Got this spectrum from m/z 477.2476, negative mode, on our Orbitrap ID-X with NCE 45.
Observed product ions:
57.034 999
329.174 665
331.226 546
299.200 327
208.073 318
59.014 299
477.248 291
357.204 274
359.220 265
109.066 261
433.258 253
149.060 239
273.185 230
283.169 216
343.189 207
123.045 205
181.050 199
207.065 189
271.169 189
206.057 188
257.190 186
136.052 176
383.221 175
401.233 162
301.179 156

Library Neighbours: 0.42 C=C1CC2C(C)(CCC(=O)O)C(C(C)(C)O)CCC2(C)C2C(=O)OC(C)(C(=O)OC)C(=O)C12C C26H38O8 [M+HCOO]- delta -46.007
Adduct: [M-H]-
Formula: C26H38O8
Groups: carboxylic acid, ester, ketone, alcohol, methoxy
Smiles: C=C1CC2C(C)(CCC(=O)O)C(C(C)(C)O)CCC2(C)C2(C(=O)OC)C(=O)C(C)(O)C(=O)C12C
